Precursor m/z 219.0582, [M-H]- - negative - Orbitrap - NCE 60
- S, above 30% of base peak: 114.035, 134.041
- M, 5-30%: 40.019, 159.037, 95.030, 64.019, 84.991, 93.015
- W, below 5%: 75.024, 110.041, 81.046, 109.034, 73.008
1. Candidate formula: C11H9FN2O2
2. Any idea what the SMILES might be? Cc1nn(-c2cccc(F)c2)cc1C(=O)O
